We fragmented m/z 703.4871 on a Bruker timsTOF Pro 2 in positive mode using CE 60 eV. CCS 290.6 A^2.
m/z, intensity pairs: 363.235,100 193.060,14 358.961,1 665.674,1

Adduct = [2M+Na]+
Formula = C17H32N4O3
Rdbe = 4
Smiles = CC(C)(C)CCN1CCN(C(=O)NCC(=O)N2CCOCC2)CC1
